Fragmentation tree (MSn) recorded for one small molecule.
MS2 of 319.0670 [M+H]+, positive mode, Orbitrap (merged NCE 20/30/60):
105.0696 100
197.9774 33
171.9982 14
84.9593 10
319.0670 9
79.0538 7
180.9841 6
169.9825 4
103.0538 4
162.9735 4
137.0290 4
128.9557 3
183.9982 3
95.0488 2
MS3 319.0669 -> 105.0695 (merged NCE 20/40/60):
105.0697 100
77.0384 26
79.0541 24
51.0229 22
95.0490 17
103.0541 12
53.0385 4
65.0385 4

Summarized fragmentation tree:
C16H16ClN2OS+ -(C8H7ClN2OS)-> C8H9+
formula: C16H15ClN2OS
smiles: Cc1ccc(CNC(=O)c2cc3sc(Cl)cc3n2C)cc1
name: GNF-Pf-3298
